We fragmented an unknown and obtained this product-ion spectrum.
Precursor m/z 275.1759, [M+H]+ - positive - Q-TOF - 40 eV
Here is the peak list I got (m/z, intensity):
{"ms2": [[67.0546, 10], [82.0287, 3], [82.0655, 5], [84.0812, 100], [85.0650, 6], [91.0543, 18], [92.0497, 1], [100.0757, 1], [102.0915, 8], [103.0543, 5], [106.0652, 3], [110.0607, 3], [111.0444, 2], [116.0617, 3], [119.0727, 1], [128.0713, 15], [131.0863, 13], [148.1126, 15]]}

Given [M+H]+, one obtains M = 275.1759 - 1.0073 = 274.1686 Da.
Tolerance 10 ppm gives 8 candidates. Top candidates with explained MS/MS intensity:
C9H22N8S -0.7 ppm, 71%
C16H22N2O2 +1.8 ppm, 100%
C13H23FN2O3 -2.4 ppm, 72%
C11H23ClN6 +4.9 ppm, 61%
C9H19FN8O +7.4 ppm, 90%
Of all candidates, C16H22N2O2 explains the product ions best (+1.8 ppm, RDBE 7).
Identify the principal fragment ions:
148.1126 C10H14N+, loss of C6H9NO2
131.0863 C10H11+, loss of C6H12N2O2
128.0713 C6H10NO2+, loss of C10H13N
102.0915 C5H12NO+, loss of C11H11NO
91.0543 C7H7+, loss of C9H16N2O2
84.0812 C5H10N+, loss of C11H13NO2; tetrahydropyridinium (piperidine type)
67.0546 C5H7+, loss of C11H16N2O2
Candidate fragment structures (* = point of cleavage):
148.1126 *NCC1(c2ccccc2)CC1
131.0863 *CC1(c2ccccc2)CC1
128.0713 *C(=O)N1CCCC(O)C1
102.0915 *N1CCCC(O)C1
Annotation: O=C(NCC1(c2ccccc2)CC1)N1CCCC(O)C1, C16H22N2O2
